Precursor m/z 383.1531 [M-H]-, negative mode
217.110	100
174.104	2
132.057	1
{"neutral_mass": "384.1598", "candidate_formulas": "C20H21FN4O3 (+1.6 ppm), C19H25FO7 (+5.1 ppm), C15H27F2N2O5P (-5.7 ppm); 97 CHNOPSFCl formulas within 10 ppm", "formula": "C20H21FN4O3", "smiles": "Cc1nc2c(cnn2C(C)C)cc1C(=O)NCC(C(=O)O)c1ccc(F)cc1", "instrument": "Bruker timsTOF Pro 2", "collision_energy": "stepped 20/40/60 eV", "ccs": "201.1"}
